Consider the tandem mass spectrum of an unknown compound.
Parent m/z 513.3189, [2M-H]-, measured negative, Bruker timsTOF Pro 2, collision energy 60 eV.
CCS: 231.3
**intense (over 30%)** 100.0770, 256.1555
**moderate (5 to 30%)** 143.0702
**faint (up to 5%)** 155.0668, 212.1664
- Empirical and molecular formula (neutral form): C13H23NO4
- Structure, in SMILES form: CC(C)(C)C(=O)NCC(CC1CCOC1)C(=O)O
- Proper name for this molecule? 3-(2,2-dimethylpropanamido)-2-[(oxolan-3-yl)methyl]propanoic acid
